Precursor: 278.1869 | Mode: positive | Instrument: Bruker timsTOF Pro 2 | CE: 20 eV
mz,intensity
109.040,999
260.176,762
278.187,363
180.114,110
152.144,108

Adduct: [M+H]+
Neutral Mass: 277.1790
Candidate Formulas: C8H23N9S (-0.3 ppm), C15H23N3O2 (+2.2 ppm), C14H28ClNO2 (-4.4 ppm); 7 CHNOPSFCl formulas within 10 ppm
Formula: C15H23N3O2
Fragments: 260.176 C15H22N3O+, 180.114 C9H14N3O+, 152.144 C10H18N+, 109.040 C5H5N2O+
Neutral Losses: H2O (water) to 260.176
Rdbe: 6
Groups: amide; morpholine; pyrazole
Smiles: n1cc(C(=O)N2CC(C)(C)OC3(CCCC3)C2)cn1C
Name: 7,7-dimethyl-9-(1-methyl-1H-pyrazole-4-carbonyl)-6-oxa-9-azaspiro[4.5]decane
